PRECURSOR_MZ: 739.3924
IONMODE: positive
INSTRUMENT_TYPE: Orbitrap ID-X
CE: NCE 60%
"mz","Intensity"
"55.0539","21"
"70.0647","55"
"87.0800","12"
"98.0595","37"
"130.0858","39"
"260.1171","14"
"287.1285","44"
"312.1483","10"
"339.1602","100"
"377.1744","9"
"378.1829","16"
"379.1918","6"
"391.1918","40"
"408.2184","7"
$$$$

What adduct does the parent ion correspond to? [M+H]+
Suggest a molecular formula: C40H50N8O6
Report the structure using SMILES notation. COC(=O)NC(C(=O)N1CCCC1c1ncc(-c2ccc(-c3ccc(-c4cnc(C5CCCN5C(=O)C(NC(=O)OC)C(C)C)[nH]4)cc3)cc2)[nH]1)C(C)C
Proper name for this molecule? Daclatasvir
